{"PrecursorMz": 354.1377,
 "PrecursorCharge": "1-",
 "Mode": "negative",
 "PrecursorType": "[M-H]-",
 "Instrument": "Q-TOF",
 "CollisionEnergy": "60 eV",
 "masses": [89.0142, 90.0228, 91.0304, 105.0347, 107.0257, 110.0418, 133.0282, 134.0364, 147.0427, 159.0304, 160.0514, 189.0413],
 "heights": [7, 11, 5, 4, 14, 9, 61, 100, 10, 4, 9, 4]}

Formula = C18H18FN5O2
Smiles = CC1CN(C(=O)c2ccc3[nH]c(=O)[nH]c3n2)CCN1c1ccccc1F
